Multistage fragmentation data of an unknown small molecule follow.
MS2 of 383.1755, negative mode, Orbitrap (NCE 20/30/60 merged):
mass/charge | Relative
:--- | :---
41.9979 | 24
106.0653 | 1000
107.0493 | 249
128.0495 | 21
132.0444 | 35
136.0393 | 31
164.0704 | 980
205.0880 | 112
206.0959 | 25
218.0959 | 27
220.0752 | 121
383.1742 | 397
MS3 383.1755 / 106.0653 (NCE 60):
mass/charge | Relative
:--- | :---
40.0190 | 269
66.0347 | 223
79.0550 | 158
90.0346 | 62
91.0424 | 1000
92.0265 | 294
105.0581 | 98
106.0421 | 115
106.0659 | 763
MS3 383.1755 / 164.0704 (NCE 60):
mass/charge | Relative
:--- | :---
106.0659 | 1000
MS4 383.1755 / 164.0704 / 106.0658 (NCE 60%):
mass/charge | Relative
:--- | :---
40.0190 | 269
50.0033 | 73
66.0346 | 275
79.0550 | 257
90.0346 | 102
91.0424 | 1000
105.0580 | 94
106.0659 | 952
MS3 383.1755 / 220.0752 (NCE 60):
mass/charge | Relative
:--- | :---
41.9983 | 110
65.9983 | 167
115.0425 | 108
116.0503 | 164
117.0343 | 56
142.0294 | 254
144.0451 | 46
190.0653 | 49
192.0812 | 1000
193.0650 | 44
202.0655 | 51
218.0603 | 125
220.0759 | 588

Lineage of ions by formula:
C25H23N2O2-, minus C18H15NO2 gives C7H8N-
Determine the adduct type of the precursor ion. [M-H]-. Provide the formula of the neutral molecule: C25H24N2O2. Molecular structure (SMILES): Cc1cccc(OCC(=O)NCC(c2ccccc2)c2c[nH]c3ccccc23)c1. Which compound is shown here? N-[2-(1H-indol-3-yl)-2-phenylethyl]-2-(3-methylphenoxy)acetamide.
